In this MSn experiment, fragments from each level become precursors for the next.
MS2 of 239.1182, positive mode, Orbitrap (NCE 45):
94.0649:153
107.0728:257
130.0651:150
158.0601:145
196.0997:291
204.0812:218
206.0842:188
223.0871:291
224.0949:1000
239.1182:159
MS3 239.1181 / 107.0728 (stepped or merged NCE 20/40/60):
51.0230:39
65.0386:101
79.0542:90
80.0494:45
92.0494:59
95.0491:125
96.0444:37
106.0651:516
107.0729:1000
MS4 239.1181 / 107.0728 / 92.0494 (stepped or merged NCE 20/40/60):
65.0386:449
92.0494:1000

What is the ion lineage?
C15H15N2O+, minus C8H6NO gives C7H9N+, minus CH3 gives C6H6N+
Question: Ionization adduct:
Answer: [M+H]+
Question: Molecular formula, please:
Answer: C15H14N2O
Question: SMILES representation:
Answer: Cc1cc(C)c(C=C2C(=O)Nc3ccccc32)[nH]1
Question: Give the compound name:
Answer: Semaxanib
